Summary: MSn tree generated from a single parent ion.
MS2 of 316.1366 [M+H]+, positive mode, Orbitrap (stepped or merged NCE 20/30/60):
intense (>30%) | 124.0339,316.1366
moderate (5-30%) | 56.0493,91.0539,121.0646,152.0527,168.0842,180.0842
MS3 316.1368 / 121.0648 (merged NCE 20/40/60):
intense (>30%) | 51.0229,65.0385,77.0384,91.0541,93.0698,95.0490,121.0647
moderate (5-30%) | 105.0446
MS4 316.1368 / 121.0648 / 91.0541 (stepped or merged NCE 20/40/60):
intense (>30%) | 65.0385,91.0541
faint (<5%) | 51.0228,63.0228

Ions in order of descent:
C18H22NO2S+, minus C10H13NOS gives C8H9O+, minus CH2O gives C7H7+
1. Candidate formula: C18H21NO2S
2. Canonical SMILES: Cc1ccccc1OCC(=O)N1CCC(c2ccsc2)CC1
